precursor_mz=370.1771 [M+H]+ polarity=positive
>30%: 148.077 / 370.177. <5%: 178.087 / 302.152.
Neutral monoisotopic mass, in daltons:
369.1689
Top-ranked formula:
C20H23N3O4
Key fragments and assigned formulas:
148.077 C9H10NO+
Assign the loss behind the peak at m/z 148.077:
C11H14N2O3
Molecular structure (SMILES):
O=C(CN1CCOc2ccccc21)NC1CCN(C(=O)c2ccco2)CC1
MS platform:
Bruker timsTOF Pro 2
Collision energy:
20 eV
Collision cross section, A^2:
179.9
